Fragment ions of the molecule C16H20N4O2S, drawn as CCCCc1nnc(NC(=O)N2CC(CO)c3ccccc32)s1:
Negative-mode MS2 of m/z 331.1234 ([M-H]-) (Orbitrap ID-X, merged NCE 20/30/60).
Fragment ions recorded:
low abundance (below 5%) at m/z 182.038 [C7H8N3OS-] / 216.077.
less abundant (5-30%) at m/z 57.975 / 116.050 [C8H6N-] / 118.066 [C8H8N-] / 156.059 [C6H10N3S-].
abundant (above 30% of base peak) at m/z 148.076 [C9H10NO-] / 331.123 [C16H19N4O2S-].
